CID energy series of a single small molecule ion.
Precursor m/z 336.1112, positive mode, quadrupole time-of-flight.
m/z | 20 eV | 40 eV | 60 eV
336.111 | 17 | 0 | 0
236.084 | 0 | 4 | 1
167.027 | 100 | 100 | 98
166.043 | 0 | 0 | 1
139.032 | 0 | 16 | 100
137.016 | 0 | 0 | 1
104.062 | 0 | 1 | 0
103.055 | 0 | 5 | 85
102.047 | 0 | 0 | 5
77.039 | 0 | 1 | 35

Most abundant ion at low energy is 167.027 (C9H8ClO+); at high energy it is 139.032 (C8H8Cl+).
Q: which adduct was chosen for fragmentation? [M+H]+. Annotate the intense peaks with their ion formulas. 167.027 C9H8ClO+, 139.032 C8H8Cl+, 103.055 C8H7+, 77.039 C6H5+. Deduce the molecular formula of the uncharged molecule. C16H18ClN3O3. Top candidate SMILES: Cc1ccc(C(=O)NC2COCC2Oc2cn[nH]c2)c(Cl)c1C.
